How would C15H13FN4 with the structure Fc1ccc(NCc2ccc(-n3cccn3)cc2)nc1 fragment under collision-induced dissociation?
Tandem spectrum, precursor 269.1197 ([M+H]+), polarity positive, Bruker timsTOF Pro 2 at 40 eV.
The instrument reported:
tall, >30% | 157.0765 [C10H9N2+]
medium, 5-30% | 103.0550 125.0517 [C6H6FN2+] 127.0548 128.0628 130.0659 145.0767 [C9H9N2+]
short, <5% | 90.0472 96.0253 [C5H3FN+]
